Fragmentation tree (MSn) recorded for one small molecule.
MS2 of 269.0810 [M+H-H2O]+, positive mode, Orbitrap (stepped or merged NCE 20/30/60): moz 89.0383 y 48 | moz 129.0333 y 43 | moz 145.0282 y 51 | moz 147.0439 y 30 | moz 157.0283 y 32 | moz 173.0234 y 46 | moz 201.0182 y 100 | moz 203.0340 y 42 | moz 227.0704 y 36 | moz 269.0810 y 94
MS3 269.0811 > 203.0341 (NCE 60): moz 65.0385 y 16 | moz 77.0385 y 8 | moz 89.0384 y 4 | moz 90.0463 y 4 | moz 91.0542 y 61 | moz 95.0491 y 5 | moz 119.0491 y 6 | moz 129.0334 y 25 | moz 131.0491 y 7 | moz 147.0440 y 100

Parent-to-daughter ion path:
C16H13O4+ -(C5H6)-> C11H7O4+
- Formula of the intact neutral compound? C16H14O5
- NP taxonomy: Shikimates and Phenylpropanoids / Coumarins / Furocoumarins
- SMILES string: O1C(COc2c3occc3cc3ccc(=O)oc23)C1(C)C
- What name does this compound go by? Heraclenin
- The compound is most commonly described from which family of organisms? Apiaceae
